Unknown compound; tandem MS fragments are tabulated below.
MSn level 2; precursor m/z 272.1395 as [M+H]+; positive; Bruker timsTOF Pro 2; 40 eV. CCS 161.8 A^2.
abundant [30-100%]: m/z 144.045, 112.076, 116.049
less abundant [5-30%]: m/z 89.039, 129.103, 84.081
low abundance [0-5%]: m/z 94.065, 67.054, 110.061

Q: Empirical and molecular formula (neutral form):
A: C15H17N3O2
Q: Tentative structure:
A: NC(=O)C1CCN(C(=O)c2cc3ccccc3[nH]2)CC1
